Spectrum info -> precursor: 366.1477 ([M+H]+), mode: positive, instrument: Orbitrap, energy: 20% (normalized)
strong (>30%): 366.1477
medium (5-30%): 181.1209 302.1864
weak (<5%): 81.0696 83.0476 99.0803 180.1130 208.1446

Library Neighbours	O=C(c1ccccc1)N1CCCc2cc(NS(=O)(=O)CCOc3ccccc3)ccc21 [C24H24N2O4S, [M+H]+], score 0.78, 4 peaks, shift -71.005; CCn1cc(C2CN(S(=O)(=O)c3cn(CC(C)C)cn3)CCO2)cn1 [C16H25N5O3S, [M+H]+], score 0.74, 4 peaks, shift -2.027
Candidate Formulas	C12H24ClN7O2S (+1.0 ppm), C17H23N3O4S (-1.4 ppm), C14H21F2N3O6 (+1.6 ppm), C10H26ClFN5O4P (+2.5 ppm); 44 CHNOPSFCl formulas within 5 ppm
Formula	C17H23N3O4S
Precursor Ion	C17H24N3O4S+
Smiles	O=S(=O)(CCOc1ccccc1)Nc1cnn(CC2CCCCO2)c1
